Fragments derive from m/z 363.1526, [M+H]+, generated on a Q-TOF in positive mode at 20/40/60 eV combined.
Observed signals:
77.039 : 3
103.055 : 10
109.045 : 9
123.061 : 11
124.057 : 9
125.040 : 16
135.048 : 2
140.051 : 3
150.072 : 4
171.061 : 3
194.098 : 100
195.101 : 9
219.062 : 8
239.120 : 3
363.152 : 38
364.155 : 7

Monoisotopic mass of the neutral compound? 362.1442. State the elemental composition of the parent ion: C19H21F2N2O3+. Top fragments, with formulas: 194.098 C11H13FNO+, 150.072 C9H9FN+, 125.040 C7H6FO+, 109.045 C7H6F+, 77.039 C6H5+. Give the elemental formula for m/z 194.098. C11H13FNO+. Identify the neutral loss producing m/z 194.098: C8H8FNO2. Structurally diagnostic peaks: 109.045 = fluorobenzyl; 77.039 = phenyl. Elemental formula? C19H20F2N2O3. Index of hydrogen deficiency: 10. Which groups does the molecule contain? amide; phenol; tertiary amine; benzene ring; morpholine; aryl fluoride. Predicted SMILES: c1(C(C(=O)NCc2ccc(O)c(F)c2)N2CCOCC2)ccccc1F.
